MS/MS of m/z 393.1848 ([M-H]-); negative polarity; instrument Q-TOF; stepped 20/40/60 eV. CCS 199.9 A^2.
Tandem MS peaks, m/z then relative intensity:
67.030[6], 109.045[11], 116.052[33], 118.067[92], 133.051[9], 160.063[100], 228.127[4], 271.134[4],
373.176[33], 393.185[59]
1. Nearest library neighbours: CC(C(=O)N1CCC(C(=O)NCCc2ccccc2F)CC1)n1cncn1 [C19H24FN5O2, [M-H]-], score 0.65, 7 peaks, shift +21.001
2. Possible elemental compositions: C21H23FN6O (+0.9 ppm), C13H24F6N6O (+1.3 ppm), C22H32Cl2N2 (-5.5 ppm); 87 CHNOPSFCl formulas within 10 ppm
3. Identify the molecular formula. C21H23FN6O
4. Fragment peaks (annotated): 373.176 C21H21N6O-; 271.134 C15H16FN4-; 160.063 C7H6N5-; 109.045 C7H6F-; 67.030 C3H3N2-
5. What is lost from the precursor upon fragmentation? FH (hydrogen fluoride) to 373.176
6. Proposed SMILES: O=C(NCCc1ccccc1F)C1CCN(c2cncc(-n3cccn3)n2)CC1
